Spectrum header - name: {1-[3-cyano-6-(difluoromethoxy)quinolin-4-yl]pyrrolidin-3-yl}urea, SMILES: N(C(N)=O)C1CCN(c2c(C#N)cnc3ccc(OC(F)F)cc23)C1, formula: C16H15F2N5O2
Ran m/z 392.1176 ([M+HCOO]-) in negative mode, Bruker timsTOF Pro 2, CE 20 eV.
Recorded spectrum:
strong (>30%): 346.113 [C16H14F2N5O2-] 286.079 [C15H10F2N3O-]
medium (5-30%): 303.107 [C15H13F2N4O-] 296.116
weak (<5%): 392.115 347.110 279.090 279.086 236.084 236.079
CCS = 182.9
